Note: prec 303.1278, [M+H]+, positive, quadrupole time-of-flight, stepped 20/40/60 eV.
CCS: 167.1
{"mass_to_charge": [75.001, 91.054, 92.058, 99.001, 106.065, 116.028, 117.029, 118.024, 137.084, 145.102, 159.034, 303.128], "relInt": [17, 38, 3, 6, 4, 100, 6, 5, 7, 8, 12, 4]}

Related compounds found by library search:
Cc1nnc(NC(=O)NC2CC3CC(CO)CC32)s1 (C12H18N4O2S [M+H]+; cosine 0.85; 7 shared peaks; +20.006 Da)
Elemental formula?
C15H18N4OS
Formula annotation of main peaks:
159.034 C4H7N4OS+, 145.102 C11H13+, 116.028 C3H6N3S+, 99.001 C3H3N2S+, 91.054 C7H7+
Fingerprint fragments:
91.054 = benzyl/tropylium
Count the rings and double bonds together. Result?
9
Identity:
1-(1-cyclopropyl-2-phenylethyl)-3-(5-methyl-1,3,4-thiadiazol-2-yl)urea
Any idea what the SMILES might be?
Cc1nnc(NC(=O)NC(Cc2ccccc2)C2CC2)s1
